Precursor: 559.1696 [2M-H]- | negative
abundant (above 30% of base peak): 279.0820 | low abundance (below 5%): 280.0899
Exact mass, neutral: 280.0882. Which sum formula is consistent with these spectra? C13H16N2O3S. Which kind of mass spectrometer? Bruker timsTOF Pro 2. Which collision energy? 20 eV. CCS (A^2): 234.9.
